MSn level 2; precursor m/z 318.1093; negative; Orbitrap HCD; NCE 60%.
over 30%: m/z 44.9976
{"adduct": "[M+HCOO]-", "candidate_formulas": "C14H15N3O3 (-0.9 ppm), C9H16ClN7O (+2.2 ppm), C7H21ClN5O2P (-3.8 ppm), C8H21Cl2N5O (-4.5 ppm); 11 CHNOPSFCl formulas within 5 ppm", "formula": "C14H15N3O3", "smiles": "CN1C(=O)CCC(N2Cc3c(N)cccc3C2=O)C1=O"}
